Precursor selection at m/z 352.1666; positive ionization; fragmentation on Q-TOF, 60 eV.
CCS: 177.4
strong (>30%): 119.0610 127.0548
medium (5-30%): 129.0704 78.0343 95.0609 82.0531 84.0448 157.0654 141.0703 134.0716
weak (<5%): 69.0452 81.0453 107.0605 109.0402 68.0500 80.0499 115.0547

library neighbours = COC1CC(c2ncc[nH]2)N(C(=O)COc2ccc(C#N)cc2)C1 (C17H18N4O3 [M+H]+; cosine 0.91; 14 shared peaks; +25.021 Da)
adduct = [M+H]+
neutral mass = 351.1583
formula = C20H21N3O3
fragments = 129.0704 C10H9+; 127.0548 C10H7+; 119.0610 C7H7N2+; 95.0609 C5H7N2+; 78.0343 C5H4N+
smiles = C1(OC)CC(c2ncc[nH]2)N(C(=O)COc2ccc3ccccc3c2)C1
